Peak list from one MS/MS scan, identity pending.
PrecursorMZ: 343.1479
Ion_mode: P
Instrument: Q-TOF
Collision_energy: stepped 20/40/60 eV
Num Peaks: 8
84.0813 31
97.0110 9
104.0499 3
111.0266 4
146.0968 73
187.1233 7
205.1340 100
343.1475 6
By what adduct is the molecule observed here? [M+H]+
Formula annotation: C19H22N2O2S
In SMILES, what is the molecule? CN(C(=O)CCc1ccsc1)C1CCCN(c2ccccc2)C1=O
